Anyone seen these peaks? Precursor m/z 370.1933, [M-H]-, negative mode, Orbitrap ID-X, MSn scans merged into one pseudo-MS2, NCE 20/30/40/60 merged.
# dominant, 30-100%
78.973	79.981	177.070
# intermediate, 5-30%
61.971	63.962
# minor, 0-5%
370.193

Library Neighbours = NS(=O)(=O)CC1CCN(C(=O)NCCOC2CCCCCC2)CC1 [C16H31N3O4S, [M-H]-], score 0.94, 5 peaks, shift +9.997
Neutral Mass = 371.1991
Formula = C16H29N5O3S
Smiles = CCc1nn(C)c(CC)c1CNC(=O)N1CCC(CS(N)(=O)=O)CC1
